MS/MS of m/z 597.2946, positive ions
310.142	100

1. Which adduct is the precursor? [2M+Na]+
2. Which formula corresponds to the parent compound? C17H21NO3
3. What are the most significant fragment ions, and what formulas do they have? 310.142 C17H21NNaO3+
4. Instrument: Bruker timsTOF Pro 2
5. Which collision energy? 20/40/60 eV combined
6. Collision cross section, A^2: 234.6
